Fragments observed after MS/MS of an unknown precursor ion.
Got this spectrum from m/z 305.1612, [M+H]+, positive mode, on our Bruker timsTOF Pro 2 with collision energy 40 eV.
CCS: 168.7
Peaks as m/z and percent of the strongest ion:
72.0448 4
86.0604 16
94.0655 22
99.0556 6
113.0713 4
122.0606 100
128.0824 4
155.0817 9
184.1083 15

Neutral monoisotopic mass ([M+H]+): 305.1612 - 1.0073 = 304.1539 Da
Note: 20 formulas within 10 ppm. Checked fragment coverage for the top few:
C15H20N4O3 +1.3 ppm, 100%
C12H21FN4O4 -2.5 ppm, 100%
C10H21ClN8O +4.1 ppm, 100%
C13H25N2O4P -4.2 ppm, 100%
Coverage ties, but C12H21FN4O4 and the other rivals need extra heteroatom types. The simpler C15H20N4O3 is right (+1.3 ppm; RDBE 8).
Here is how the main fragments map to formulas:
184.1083 C8H14N3O2+, loss of C7H7NO
155.0817 C7H11N2O2+, loss of C8H10N2O
128.0824 C5H10N3O+, loss of C10H11NO2
122.0606 C7H8NO+, loss of C8H13N3O2
99.0556 C4H7N2O+, loss of C11H14N2O2
94.0655 C6H8N+, loss of C9H13N3O3
86.0604 C4H8NO+, loss of C11H13N3O2
Compound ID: 2-{[2-(5-ethyl-1,3,4-oxadiazol-2-yl)morpholin-4-yl]methyl}-6-methylpyridin-3-ol; molecular formula C15H20N4O3; SMILES N1(Cc2nc(C)ccc2O)CCOC(c2nnc(CC)o2)C1
